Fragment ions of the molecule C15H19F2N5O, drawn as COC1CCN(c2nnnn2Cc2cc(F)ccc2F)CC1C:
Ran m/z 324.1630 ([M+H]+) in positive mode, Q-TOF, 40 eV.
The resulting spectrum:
127.036 100
167.042 11
98.097 9
139.036 8
119.030 6
123.092 6
166.047 4
140.035 3
